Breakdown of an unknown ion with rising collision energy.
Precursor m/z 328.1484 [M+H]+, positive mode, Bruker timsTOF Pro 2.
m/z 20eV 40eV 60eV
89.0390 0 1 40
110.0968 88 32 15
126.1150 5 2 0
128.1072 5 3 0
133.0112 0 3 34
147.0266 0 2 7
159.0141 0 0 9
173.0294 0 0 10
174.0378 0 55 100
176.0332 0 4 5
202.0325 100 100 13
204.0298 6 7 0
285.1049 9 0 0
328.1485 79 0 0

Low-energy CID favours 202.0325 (C11H8NOS+), whereas high-energy CID favours 174.0378 (C10H8NS+).
1. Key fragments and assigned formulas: 202.0325 C11H8NOS+, 174.0378 C10H8NS+, 110.0968 C7H12N+, 89.0390 C7H5+
2. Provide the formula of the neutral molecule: C18H21N3OS
3. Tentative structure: c1(C(=O)N2CC(N3CCCC3)C2)ccc(-c2csc(C)n2)cc1
